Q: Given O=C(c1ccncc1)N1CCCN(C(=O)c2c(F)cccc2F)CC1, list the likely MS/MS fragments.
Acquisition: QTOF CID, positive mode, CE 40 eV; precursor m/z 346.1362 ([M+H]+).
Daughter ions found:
+ <5%: 84.080 [C5H10N+] / 98.084 [C5H10N2+] / 135.055 [C7H7N2O+] / 161.071 [C9H9N2O+] / 198.073 [C10H10F2NO+] / 239.099 [C12H13F2N2O+]
++ 5-30%: 78.034 [C5H4N+] / 80.049 [C5H6N+] / 106.029 [C6H4NO+] / 184.057 [C9H8F2NO+] / 346.136 [C18H18F2N3O2+]
+++ >30%: 141.015 [C7H3F2O+]
